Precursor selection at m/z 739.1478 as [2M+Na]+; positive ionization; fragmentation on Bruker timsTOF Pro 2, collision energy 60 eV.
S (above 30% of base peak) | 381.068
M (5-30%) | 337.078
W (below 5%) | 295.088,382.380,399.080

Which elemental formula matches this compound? C18H15FN2O3S. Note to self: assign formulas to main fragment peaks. 381.068 C18H15FN2NaO3S+.
